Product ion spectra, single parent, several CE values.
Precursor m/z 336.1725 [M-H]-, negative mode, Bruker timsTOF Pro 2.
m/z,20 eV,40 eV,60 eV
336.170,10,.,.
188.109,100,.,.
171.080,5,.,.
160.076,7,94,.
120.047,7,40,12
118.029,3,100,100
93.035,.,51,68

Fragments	188.109 C12H14NO-, 120.047 C7H6NO-, 93.035 C6H5O-
Formula	C20H23N3O2
Smiles	N(C(=O)NC(C)c1cccnc1)C1CC2(CCC2)Oc2ccccc21
